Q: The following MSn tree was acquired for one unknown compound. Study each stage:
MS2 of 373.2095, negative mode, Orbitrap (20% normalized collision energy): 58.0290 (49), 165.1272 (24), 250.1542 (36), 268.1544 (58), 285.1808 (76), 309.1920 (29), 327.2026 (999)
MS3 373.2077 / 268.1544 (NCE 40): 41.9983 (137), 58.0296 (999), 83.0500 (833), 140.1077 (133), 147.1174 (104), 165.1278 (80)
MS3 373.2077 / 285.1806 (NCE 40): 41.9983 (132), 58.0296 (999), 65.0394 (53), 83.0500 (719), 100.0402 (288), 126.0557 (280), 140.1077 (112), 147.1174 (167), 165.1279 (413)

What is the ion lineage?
C16H29N4O6-, minus C2H7N3O2 gives C14H22NO4-
ADDUCT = [M+HCOO]-
FORMULA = C15H28N4O4
SMILES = CCC(CC)C(NC(C)=O)C1C(N=C(N)N)CC(C(=O)O)C1O
NAME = Peramivir
